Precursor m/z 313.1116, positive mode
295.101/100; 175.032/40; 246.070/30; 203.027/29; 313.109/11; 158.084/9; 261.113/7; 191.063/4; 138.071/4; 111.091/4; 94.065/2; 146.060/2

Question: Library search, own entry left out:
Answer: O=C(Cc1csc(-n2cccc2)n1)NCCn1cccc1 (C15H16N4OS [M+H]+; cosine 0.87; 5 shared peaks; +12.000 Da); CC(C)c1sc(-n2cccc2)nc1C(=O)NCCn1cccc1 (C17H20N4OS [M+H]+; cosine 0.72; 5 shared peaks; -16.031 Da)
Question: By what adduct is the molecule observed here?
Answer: [M+H]+
Question: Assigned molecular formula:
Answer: C16H16N4OS
Question: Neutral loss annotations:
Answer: H2O (water) to 295.101
Question: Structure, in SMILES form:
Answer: O=C(Cc1csc(-c2ccccn2)n1)NCCn1cccc1
Question: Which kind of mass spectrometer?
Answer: Orbitrap ID-X
Question: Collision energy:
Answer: NCE 30%
